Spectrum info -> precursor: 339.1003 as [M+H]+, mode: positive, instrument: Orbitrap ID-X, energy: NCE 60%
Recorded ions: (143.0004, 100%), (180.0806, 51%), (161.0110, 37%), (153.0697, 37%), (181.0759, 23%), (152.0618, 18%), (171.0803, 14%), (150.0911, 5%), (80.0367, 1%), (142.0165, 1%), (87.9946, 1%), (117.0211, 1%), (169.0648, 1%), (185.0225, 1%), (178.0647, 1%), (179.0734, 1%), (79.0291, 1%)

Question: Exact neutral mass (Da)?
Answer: 338.0934
Question: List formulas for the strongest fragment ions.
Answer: 180.0806 C13H10N+, 153.0697 C12H9+, 143.0004 C5H4ClN2O+
Question: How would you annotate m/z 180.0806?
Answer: C13H10N+
Question: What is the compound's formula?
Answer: C18H15ClN4O
Question: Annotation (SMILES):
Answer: Cn1cc(Cl)c(C(=O)NN=Cc2ccc3c4c(cccc24)CC3)n1
